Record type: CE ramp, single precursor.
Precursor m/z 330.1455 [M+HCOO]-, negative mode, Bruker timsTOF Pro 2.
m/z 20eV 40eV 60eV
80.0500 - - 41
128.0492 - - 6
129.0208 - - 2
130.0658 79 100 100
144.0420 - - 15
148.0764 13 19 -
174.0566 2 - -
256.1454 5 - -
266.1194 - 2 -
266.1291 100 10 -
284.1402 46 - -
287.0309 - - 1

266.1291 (C16H16N3O-) is most intense at low collision energy but is overtaken by 130.0658 (C9H8N-) at high collision energy.
Question: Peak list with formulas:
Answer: 284.1402 C16H18N3O2-, 266.1291 C16H16N3O-, 148.0764 C9H10NO-, 130.0658 C9H8N-, 80.0500 C5H6N-
Question: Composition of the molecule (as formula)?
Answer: C16H19N3O2
Question: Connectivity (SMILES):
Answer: Cn1cccc1CNC(=O)NC1c2ccccc2CC1O
